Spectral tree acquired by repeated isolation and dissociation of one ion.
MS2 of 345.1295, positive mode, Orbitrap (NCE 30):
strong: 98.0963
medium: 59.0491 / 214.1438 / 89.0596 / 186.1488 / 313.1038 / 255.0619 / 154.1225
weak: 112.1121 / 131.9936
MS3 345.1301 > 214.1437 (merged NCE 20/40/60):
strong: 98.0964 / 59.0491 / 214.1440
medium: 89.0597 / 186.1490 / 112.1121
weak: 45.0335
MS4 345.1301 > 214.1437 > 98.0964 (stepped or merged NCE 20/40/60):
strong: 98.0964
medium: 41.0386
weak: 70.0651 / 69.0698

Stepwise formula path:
C15H25N2O3S2+ -(C4H5NS2)-> C11H20NO3+ -(C5H8O3)-> C6H12N+
Adduct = [M+H]+
Formula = C15H24N2O3S2
Smiles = COCC(OC)C(=O)N1CCC(CSc2nc(C)cs2)CC1
